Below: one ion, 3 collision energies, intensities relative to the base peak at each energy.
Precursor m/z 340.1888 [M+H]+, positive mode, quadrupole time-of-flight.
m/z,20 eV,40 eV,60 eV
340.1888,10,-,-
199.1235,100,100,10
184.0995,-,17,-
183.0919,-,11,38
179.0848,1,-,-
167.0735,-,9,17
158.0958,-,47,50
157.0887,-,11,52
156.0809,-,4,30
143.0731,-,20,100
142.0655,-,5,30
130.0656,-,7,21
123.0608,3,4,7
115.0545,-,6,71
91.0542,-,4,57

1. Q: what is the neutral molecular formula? C17H21N7O
2. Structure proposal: Cc1ccccc1-n1nc(C)c(CN(C)C(=O)Cn2cnnn2)c1C
